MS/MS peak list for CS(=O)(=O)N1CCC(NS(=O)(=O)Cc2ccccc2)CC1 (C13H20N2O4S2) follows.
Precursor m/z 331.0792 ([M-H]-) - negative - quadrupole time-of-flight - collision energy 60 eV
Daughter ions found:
#m/z|Intensity|annotation
63.9636|0.13|O2S-
77.9661|0.03|NO2S-
78.9739|0.09|HNO2S-
78.9855|0.06|CH3O2S-
88.9931|0.03|C2H3NOS-
90.9865|0.02|C2H3O2S-
93.9974|0.06|CH4NO2S-
97.0768|0.04|C5H9N2-
107.0047|0.31|C2H5NO2S-
115.0095|0.11|C4H5NOS-
122.0279|1.00|C3H8NO2S-
161.0375|0.02|C5H9N2O2S-
Ion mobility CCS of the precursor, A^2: 174.4
